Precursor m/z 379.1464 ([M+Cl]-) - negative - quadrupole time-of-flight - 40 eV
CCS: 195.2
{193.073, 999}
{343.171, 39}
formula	C14H22F2N6O2
groups	tertiary amine; urea; piperazine
smiles	O=C(NCc1nnc(C2CCCO2)[nH]1)N1CCN(CC(F)F)CC1
